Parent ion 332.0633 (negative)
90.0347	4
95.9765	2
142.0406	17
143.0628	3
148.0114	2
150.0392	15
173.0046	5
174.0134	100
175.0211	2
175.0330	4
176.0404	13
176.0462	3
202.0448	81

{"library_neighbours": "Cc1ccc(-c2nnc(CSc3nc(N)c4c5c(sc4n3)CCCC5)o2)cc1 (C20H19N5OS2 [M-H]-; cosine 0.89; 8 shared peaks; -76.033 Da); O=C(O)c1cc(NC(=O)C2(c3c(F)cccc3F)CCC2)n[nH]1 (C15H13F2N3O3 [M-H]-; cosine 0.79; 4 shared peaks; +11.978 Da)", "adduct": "[M-H]-", "neutral_mass": "333.0718", "formula": "C14H15N5OS2", "fragments": "202.0448 C10H8N3S-, 176.0404 C9H8N2S-, 174.0134 C8H4N3S-", "smiles": "Cc1nnc(CSc2nc(N)c3c4c(sc3n2)CCCC4)o1", "instrument": "Bruker timsTOF Pro 2", "collision_energy": "60 eV", "ccs": "180.8"}
